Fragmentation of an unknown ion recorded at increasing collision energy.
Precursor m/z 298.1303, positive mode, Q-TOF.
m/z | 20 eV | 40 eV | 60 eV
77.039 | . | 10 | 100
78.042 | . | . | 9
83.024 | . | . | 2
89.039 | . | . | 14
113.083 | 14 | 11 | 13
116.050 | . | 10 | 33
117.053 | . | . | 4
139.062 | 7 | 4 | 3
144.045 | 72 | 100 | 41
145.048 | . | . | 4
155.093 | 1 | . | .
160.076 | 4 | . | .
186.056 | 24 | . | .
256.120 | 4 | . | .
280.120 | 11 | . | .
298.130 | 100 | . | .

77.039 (C6H5+) becomes the base peak at high energy, while 298.130 (C15H16N5O2+) holds that role at low energy.
Question: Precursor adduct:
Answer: [M+H]+
Question: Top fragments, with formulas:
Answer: 280.120 C15H14N5O+, 186.056 C11H8NO2+, 144.045 C9H6NO+, 116.050 C8H6N+, 113.083 C4H9N4+, 77.039 C6H5+
Question: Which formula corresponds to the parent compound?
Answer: C15H15N5O2
Question: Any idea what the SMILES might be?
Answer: Cc1onc(-c2ccccc2)c1C(=O)Nc1nnc(C)n1C
